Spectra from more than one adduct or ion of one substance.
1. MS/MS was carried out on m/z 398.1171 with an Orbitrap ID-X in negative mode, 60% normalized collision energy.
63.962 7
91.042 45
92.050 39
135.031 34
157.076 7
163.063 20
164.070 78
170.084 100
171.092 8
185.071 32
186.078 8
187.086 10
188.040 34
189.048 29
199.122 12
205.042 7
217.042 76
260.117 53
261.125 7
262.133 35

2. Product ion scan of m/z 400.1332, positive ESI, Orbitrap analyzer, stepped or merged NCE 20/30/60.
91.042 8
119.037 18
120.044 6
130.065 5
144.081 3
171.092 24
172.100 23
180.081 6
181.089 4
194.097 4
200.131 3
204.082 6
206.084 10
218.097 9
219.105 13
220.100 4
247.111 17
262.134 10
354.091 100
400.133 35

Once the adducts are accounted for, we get 399.1244 from 398.1171 as [M-H]-, 399.1259 from 400.1332 as [M+H]+.
FORMULA	C20H21N3O4S
FRAGMENTS	from the [M-H]- precursor, 189.048 C10H9N2S-; 164.070 C9H10NO2-; 135.031 C7H5NO2-; 92.050 C6H6N-; 91.042 C6H5N-
SMILES	CCOC(=O)c1cccc(NS(=O)(=O)c2cc(-c3cc(C)[nH]n3)ccc2C)c1
NAME	ETHYL 3-[2-METHYL-5-(3-METHYL-1H-PYRAZOL-5-YL)BENZENESULFONAMIDO]BENZOATE
